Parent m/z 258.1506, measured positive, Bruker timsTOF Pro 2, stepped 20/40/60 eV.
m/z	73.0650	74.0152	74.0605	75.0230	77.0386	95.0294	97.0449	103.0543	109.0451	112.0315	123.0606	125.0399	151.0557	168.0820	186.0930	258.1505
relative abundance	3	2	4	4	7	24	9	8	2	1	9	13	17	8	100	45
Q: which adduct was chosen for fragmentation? [M+H]+. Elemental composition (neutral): C13H20FNO3. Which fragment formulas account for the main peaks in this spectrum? 186.0930 C9H13FNO2+; 151.0557 C9H8FO+; 125.0399 C7H6FO+; 97.0449 C6H6F+; 95.0294 C6H4F+. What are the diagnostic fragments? 77.0386 = phenyl. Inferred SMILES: CC(C)(CO)NCC(O)COc1ccc(F)cc1.
